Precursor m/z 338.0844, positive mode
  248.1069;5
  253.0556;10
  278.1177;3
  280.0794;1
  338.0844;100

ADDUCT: [M+H]+
CANDIDATE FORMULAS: C19H15NO3S (-0.4 ppm), C13H14F3NO6 (-0.6 ppm), C11H17ClFN5O2S (-1.3 ppm), C12H15N7OS2 (-2.5 ppm); 42 CHNOPSFCl formulas within 5 ppm
FORMULA: C19H15NO3S
PRECURSOR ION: C19H16NO3S+
SMILES: O=C1OCCC1Sc1nc(-c2ccccc2)c(-c2ccccc2)o1
NAME: 3-[(4,5-diphenyl-1,3-oxazol-2-yl)sulfanyl]dihydro-2(3H)-furanone
INSTRUMENT: Orbitrap ID-X
COLLISION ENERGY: NCE 20
